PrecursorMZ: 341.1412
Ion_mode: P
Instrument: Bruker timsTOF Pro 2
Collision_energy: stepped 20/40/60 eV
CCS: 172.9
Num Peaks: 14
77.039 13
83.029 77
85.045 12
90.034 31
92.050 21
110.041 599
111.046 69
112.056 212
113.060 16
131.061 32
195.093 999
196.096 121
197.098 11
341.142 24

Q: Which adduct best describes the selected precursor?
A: [M+H]+
Q: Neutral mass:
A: 340.1336
Q: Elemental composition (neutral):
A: C18H17FN4O2
Q: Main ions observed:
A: 195.093 C10H12FN2O+, 112.056 C6H7FN+, 110.041 C6H5FN+
Q: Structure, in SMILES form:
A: Fc1cncc(CN2CCOCC2c2nc(-c3ccccc3)no2)c1
Q: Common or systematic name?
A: 4-[(5-fluoropyridin-3-yl)methyl]-3-(3-phenyl-1,2,4-oxadiazol-5-yl)morpholine
